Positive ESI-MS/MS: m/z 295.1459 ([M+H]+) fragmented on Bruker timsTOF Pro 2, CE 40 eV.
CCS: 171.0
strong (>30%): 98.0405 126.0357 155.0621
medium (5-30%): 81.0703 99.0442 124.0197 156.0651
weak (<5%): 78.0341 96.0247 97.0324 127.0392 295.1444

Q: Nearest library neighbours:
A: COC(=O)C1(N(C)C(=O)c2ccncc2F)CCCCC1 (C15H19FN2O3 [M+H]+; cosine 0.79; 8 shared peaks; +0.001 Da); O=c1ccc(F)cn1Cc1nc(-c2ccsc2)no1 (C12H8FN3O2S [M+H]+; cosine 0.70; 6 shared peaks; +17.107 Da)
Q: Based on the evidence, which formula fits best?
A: C15H19FN2O3
Q: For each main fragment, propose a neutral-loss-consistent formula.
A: 155.0621 C7H8FN2O+, 126.0357 C6H5FNO+, 124.0197 C6H3FNO+, 98.0405 C5H5FN+, 97.0324 C5H4FN+, 96.0247 C5H3FN+, 81.0703 C6H9+, 78.0341 C5H4N+
Q: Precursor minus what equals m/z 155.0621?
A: C8H12O2
Q: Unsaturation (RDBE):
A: 7
Q: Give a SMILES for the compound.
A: CN(C(=O)c1cncc(F)c1)C1(C(=O)OC)CCCCC1
